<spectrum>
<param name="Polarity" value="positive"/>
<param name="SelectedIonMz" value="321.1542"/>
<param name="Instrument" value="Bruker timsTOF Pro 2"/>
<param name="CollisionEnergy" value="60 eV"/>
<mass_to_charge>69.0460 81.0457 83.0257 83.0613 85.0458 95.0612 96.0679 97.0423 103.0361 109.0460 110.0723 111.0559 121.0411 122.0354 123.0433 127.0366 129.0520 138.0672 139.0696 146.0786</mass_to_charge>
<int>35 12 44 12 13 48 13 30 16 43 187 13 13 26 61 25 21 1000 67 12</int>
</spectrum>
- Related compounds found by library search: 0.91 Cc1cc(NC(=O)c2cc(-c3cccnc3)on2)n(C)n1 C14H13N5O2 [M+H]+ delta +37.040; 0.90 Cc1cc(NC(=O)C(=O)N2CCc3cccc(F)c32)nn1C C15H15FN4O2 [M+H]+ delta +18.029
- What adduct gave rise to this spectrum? [M+H]+
- Identify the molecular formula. C13H19F3N4O2
- Major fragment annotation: 123.0433 C7H7O2+; 109.0460 C4H7F2O+; 69.0460 C3H5N2+
- SMILES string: N1(C(=O)Nc2cc(C)nn2C)CCCC(O)(C(F)(F)F)CC1
- Identity: N-(1,3-dimethyl-1H-pyrazol-5-yl)-4-hydroxy-4-(trifluoromethyl)azepane-1-carboxamide
